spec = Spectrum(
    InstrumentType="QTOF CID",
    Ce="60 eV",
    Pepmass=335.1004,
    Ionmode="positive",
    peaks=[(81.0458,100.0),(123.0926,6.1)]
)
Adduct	[M+H]+
Formula	C15H18N4OS2
Smiles	CCn1c(SCc2ccn(C(C)C)n2)nc2ccsc2c1=O
